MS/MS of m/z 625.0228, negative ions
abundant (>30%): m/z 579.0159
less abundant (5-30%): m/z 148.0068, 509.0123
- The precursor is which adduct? [M+HCOO]-
- Possible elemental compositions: C14H14F6N2O16 (-0.3 ppm), C23H18Cl2F4N2O5S (-0.6 ppm), C15H18ClF4N8O4PS2 (-1.5 ppm), C21H17ClF3N2O10P (-2.7 ppm); 488 CHNOPSFCl formulas within 5 ppm
- Anyone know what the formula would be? C23H18Cl2F4N2O5S
- Fragment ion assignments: 579.0159 C23H17Cl2F4N2O5S-
- IHD? 13
- Substructures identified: amide; sulfone; benzene ring; trifluoromethyl; aryl fluoride; aryl chloride
- Tentative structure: CS(=O)(=O)CC(=O)N1CC2(C1)OCc1cc(C3=NOC(c4cc(Cl)c(F)c(Cl)c4)(C(F)(F)F)C3)ccc12
- What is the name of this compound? Sarolaner
- Which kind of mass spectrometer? Orbitrap ID-X
- Collision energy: NCE 20
